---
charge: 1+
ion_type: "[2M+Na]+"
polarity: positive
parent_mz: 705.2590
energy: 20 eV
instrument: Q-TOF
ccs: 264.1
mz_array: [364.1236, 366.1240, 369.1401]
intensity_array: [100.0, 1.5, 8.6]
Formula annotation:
C19H17F2N3O
Major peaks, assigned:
364.1236 C19H17F2N3NaO+
